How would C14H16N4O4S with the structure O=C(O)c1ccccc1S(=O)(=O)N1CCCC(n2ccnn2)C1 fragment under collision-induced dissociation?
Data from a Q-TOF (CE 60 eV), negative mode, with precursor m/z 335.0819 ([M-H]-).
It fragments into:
68.0255 (12), 77.0396 (40), 92.0504 (89), 93.0341 (17), 94.0660 (20), 123.0919 (17), 141.0012 (100), 156.0126 (48)
